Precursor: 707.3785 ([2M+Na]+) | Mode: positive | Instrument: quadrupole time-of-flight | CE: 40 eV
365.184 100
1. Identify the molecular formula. C20H26N2O3
2. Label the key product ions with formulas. 365.184 C20H26N2NaO3+
